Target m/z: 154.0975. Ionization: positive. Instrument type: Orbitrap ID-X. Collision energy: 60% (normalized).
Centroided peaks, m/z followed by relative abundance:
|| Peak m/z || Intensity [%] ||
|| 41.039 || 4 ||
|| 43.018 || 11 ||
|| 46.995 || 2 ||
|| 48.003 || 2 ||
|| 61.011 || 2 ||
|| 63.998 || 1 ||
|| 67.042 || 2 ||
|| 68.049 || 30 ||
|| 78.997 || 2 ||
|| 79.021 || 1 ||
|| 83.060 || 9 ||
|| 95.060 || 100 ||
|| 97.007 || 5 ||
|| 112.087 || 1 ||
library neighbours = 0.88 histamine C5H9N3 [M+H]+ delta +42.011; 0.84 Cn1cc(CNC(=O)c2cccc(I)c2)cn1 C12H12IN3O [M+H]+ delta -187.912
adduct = [M+H]+
neutral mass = 153.0902
candidate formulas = C7H11N3O (+0.1 ppm)
formula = C7H11N3O
np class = Alkaloids / Histidine alkaloids / Imidazole alkaloids
name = N-Acetylhistamine
smiles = CC(=O)NCCc1cnc[nH]1
reported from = Spinacia oleracea, Caenorhabditis elegans
